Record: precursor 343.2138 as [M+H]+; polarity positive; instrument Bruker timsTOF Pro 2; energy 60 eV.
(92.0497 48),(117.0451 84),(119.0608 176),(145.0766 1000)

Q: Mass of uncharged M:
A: 342.2056
Q: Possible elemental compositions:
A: C19H26N4O2 (+2.8 ppm), C14H27ClN8 (+5.3 ppm), C14H26F4N4O (+6.6 ppm); 33 CHNOPSFCl formulas within 10 ppm
Q: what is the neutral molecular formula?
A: C19H26N4O2
Q: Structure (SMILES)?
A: Cc1cccc2nc(CNC(=O)N3CCC(OCC4CC4)CC3)cn12
